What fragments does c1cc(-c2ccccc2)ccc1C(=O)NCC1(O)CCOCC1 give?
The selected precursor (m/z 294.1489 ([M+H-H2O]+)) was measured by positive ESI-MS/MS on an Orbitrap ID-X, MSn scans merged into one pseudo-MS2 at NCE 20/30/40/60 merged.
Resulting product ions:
# S (over 30%)
152.0620	153.0699	181.0649
# M (5 to 30%)
97.0646	151.0542	169.0648	294.1490
# W (up to 5%)
41.0386	43.0179	96.0806	126.0463	127.0541	145.0647	150.0463	171.0809	198.0912	264.1383
